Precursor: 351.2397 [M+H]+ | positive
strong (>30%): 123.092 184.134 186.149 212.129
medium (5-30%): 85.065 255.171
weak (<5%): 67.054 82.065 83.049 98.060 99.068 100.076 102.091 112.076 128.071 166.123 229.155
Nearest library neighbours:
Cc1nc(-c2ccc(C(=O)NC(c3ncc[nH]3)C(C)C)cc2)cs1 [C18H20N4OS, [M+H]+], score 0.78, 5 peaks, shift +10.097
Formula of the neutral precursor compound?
C18H30N4O3
Annotated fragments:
255.171 C13H23N2O3+; 212.129 C11H18NO3+; 186.149 C10H20NO2+; 184.134 C10H18NO2+; 123.092 C7H11N2+
2D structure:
Cc1c(C(C)NC(=O)N(CC2CCCO2)CC2CCCO2)cnn1C
Instrument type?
Bruker timsTOF Pro 2
Collision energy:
stepped 20/40/60 eV
CCS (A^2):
185.2
